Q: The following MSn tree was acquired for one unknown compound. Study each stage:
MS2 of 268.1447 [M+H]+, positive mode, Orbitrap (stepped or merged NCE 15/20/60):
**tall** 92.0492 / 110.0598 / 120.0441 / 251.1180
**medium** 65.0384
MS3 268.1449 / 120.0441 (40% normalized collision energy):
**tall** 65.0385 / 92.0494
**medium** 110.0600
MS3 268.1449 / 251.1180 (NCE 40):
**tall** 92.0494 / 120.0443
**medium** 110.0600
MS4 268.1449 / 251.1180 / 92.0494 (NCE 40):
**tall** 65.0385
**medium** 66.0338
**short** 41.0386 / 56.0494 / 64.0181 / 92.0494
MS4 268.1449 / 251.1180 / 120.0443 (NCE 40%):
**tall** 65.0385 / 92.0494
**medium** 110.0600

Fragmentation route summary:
C16H18N3O+, minus C9H12N2 gives C7H6NO+
C16H18N3O+, minus H3N gives C16H15N2O+, minus C10H9NO gives C6H6N+
C16H18N3O+, minus H3N gives C16H15N2O+, minus C9H9N gives C7H6NO+
Which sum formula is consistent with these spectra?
C16H17N3O
Output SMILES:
Cc1cncc(C(=O)NC2Cc3ccccc3C2N)c1
Can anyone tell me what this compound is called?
N-[(1R,2R)-1-amino-2,3-dihydro-1H-inden-2-yl]-5-methylpyridine-3-carboxamide
